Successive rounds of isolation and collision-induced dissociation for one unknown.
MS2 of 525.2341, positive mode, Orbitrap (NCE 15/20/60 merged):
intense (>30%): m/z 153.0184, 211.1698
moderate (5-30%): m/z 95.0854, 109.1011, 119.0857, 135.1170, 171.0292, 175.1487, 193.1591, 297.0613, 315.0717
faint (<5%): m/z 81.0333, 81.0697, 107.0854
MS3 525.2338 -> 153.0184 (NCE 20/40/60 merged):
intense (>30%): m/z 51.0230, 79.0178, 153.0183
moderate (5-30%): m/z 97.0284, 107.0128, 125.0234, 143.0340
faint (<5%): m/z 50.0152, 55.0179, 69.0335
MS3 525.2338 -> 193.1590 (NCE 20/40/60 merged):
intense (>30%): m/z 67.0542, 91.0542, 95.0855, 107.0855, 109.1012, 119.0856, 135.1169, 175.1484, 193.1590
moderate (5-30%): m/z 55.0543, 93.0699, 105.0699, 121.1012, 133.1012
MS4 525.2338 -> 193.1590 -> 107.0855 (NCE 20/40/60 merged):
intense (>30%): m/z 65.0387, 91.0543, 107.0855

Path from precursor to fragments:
C26H37O11+ -(C19H32O7)-> C7H5O4+
C26H37O11+ -(C13H16O10)-> C13H21O+ -(C5H10O)-> C8H11+
Adduct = [M+H]+
Formula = C26H36O11
Class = Fatty Acyls / Fatty acyl glycosides
Smiles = CC1=CC(=O)CC(C)(C)C1CCC(C)OC1OC(COC(=O)c2cc(O)c(O)c(O)c2)C(O)C(O)C1O
